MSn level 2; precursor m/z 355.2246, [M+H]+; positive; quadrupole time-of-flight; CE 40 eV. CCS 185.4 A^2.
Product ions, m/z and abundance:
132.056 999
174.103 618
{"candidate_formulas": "C21H29F3O (+0.8 ppm), C19H26N6O (+1.5 ppm), C16H36ClN2O2P (-8.4 ppm); 35 CHNOPSFCl formulas within 10 ppm", "formula": "C19H26N6O", "fragments": "174.103 C10H12N3+; 132.056 C7H6N3+", "smiles": "CCn1ccnc1C1OCCC1NCc1cnc2c(cnn2C(C)C)c1"}
